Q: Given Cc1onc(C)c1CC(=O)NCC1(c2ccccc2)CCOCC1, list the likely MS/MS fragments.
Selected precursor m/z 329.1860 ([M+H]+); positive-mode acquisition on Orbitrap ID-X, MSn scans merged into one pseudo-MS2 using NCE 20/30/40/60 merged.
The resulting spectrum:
strong (>30%): 68.0494 [C4H6N+] 110.0600 [C6H8NO+] 128.0620 [C10H8+] 129.0698 [C10H9+] 141.0699 [C11H9+] 142.0776 [C11H10+] 155.0815 [C7H11N2O2+] 157.1011 [C12H13+] 329.1861 [C19H25N2O3+]
medium (5-30%): 43.0178 [C2H3O+] 91.0540 [C7H7+] 115.0542 [C9H7+]
